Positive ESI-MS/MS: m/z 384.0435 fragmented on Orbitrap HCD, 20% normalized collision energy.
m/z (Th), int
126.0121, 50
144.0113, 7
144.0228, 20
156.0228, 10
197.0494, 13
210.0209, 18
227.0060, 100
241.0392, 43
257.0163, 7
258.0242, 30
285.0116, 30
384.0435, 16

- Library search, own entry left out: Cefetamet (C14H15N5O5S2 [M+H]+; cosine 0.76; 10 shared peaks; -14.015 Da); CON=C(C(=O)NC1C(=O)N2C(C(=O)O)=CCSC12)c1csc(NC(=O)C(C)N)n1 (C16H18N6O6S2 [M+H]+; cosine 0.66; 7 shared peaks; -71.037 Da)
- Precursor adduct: [M+H]+
- So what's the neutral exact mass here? 383.0358
- Which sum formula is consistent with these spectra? C13H13N5O5S2
- Fragmentation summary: 285.0116 C9H9N4O3S2+, 241.0392 C8H9N4O3S+, 227.0060 C7H7N4OS2+, 197.0494 C7H9N4OS+, 156.0228 C5H6N3OS+, 144.0228 C4H6N3OS+, 144.0113 C5H6NO2S+, 126.0121 C4H4N3S+
- How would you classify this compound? Beta lactams
- SMILES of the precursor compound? CON=C(C(=O)NC1C(=O)N2C(C(=O)O)=CCSC12)c1csc(N)n1
- What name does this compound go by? ceftizoxime
